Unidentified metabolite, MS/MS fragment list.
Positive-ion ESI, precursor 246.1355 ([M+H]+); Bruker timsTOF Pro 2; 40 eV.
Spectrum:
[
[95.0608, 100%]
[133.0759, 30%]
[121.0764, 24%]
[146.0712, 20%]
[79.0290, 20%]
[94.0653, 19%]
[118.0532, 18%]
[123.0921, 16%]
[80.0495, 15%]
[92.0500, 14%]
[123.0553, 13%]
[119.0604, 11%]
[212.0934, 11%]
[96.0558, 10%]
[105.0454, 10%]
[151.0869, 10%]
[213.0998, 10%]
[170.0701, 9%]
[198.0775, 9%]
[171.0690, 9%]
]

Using [M+H]+, the arithmetic 246.1355 - 1.0073 gives 245.1282 Da for M.
Candidate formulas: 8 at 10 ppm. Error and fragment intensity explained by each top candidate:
C12H15N5O +2.3 ppm, 95%
C9H16FN5O2 -2.4 ppm, 71%
C10H20N3O2P -4.4 ppm, 76%
C11H20ClN3O -5.2 ppm, 45%
C6H17F2N5O3 -7.0 ppm, 18%
Anyone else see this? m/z 213.0998 fits C11H11N5+ from C12H15N5O but nothing from C10H20N3O2P.
Assigned: C12H15N5O; ppm error +2.3; rings + double bonds 8.
My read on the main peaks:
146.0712 C8H8N3+, loss of C4H8N2O
133.0759 C8H9N2+, loss of C4H7N3O
123.0921 C7H11N2+, loss of C5H5N3O
121.0764 C7H9N2+, loss of C5H7N3O
118.0532 C7H6N2+, loss of C5H10N3O
95.0608 C5H7N2+, loss of C7H9N3O
92.0500 C6H6N+, loss of C6H10N4O
80.0495 C5H6N+, loss of C7H10N4O
79.0290 C4H3N2+, loss of C8H13N3O
The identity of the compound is c1nccnc1NC1CCOC1c1cnn(C)c1, formula C12H15N5O.
